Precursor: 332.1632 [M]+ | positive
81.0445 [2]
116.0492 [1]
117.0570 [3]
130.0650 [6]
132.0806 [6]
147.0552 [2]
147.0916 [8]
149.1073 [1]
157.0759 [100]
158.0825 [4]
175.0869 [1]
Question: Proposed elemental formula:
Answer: C20H20N4O
Question: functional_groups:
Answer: lactam, aniline nitrogen, benzene ring, pyrazole
Question: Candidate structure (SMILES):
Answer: O=C1CCCc2cc(NCc3ccn(-c4ccccc4)n3)ccc2N1
Question: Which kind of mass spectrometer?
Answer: Orbitrap ID-X
Question: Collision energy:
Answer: NCE 45%
